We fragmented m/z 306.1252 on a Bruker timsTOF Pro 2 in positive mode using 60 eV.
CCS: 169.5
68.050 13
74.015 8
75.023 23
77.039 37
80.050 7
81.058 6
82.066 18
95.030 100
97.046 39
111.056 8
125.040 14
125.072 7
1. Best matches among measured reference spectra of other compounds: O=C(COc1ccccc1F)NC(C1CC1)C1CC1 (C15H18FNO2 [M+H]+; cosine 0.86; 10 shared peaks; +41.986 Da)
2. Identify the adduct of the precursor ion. [M+H]+
3. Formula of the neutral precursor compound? C15H16FN3O3
4. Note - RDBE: 9
5. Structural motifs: amide, benzene ring, pyrrolidine, aryl fluoride
6. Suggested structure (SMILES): Cc1noc(C2CCN(C(=O)COc3ccccc3F)C2)n1
7. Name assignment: 2-(2-fluorophenoxy)-1-[3-(3-methyl-1,2,4-oxadiazol-5-yl)pyrrolidin-1-yl]ethan-1-one
